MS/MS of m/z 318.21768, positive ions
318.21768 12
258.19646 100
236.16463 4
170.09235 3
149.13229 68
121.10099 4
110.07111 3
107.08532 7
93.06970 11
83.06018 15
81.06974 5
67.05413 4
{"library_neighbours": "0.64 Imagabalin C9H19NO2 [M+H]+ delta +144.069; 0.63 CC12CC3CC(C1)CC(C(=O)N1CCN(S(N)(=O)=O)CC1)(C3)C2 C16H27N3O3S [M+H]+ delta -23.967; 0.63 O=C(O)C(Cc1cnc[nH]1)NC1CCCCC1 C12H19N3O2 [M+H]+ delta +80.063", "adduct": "[M+H]+", "neutral_mass": "317.2103", "formula": "C18H27N3O2", "rdbe": "7", "name": "M2 ion channel blocker", "smiles": "C1C2CC3CC(C2)CC1(CNC(CC1C=NC=N1)C(=O)OC)C3", "instrument": "Orbitrap ID-X", "collision_energy": "NCE 45"}
